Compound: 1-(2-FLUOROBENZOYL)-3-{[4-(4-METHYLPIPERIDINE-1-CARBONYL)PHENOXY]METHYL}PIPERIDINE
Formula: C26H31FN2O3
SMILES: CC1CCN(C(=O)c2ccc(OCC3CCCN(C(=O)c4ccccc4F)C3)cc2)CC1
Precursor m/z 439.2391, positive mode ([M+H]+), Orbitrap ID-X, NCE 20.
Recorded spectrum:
major, over 30%: 220.113 [C13H15FNO+] 358.144 [C23H20NO3+] 439.239 [C26H32FN2O3+]. moderate, 5 to 30%: 340.134 [C20H19FNO3+].
